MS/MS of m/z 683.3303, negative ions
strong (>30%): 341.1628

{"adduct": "[2M-H]-", "neutral_mass": "342.1692", "formula": "C18H22N4O3", "rdbe": "10", "instrument": "Bruker timsTOF Pro 2", "collision_energy": "20 eV", "ccs": "258.8"}
